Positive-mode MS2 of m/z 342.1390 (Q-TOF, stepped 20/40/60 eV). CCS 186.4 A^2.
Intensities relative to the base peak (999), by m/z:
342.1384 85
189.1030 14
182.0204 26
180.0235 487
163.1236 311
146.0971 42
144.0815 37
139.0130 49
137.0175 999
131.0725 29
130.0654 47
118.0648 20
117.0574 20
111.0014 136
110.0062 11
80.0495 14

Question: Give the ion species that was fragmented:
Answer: [M+H]+
Question: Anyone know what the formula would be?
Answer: C17H19N5OS
Question: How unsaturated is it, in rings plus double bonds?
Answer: 11
Question: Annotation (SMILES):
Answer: O=C(NCc1cn2ccsc2n1)N1CCC(c2ccncc2)CC1
